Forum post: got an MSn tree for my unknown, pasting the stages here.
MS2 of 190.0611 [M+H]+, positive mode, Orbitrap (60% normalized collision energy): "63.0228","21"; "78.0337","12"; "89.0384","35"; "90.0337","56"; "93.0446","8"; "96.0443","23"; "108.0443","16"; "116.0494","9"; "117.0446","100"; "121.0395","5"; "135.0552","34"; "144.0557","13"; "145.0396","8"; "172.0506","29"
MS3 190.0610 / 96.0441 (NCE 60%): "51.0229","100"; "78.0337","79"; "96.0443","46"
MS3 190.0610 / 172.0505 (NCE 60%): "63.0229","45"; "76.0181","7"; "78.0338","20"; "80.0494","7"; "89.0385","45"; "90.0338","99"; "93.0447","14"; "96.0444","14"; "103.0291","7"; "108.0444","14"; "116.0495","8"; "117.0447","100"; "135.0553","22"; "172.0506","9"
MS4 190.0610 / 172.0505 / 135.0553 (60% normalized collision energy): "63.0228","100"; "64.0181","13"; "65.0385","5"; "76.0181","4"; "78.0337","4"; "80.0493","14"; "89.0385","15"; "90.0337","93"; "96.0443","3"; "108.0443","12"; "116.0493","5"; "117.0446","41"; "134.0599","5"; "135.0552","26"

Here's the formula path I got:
C9H8N3O2+, minus C4H2N2O gives C5H6NO+
C9H8N3O2+, minus H2O gives C9H6N3O+
- Chemical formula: C9H7N3O2
- SMILES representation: O=C(O)c1cccnc1-n1cccn1
- Compound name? 2-(1H-pyrazol-1-yl)pyridine-3-carboxylic acid
